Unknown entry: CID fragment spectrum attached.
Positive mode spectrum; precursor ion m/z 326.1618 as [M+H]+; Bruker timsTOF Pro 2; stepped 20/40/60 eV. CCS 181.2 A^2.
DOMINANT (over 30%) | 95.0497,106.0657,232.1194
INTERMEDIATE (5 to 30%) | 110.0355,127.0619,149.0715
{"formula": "C17H19N5O2", "smiles": "Cc1ccc(Cn2nccc2NC(=O)NC(C)c2cccnc2)o1", "name": "3-{1-[(5-methylfuran-2-yl)methyl]-1H-pyrazol-5-yl}-1-[1-(pyridin-3-yl)ethyl]urea"}
